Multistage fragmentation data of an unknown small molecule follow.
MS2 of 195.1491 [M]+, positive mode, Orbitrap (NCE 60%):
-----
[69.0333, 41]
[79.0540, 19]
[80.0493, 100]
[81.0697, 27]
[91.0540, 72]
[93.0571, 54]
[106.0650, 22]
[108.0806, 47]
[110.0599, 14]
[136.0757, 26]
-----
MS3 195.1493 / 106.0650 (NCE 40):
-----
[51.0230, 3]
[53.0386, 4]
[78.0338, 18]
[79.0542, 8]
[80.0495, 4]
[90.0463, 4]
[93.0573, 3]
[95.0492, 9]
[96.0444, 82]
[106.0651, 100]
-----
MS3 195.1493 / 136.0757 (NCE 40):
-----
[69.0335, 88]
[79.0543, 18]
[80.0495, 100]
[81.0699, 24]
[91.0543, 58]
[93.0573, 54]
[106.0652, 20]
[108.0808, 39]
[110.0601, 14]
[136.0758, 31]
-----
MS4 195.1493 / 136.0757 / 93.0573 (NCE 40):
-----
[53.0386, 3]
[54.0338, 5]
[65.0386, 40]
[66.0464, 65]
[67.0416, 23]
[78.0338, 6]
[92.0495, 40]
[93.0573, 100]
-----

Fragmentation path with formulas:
C11H19N2O+, minus C4H11NO gives C7H8N+
C11H19N2O+, minus C3H9N gives C8H10NO+, minus C2H3O gives C6H7N+
1. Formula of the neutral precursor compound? C11H19N2O+
2. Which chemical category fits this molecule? Pyrrolidines / N-alkylpyrrolidines
3. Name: Oxotremorine M
4. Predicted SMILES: C[N+](C)(C)CC#CCN1CCCC1=O
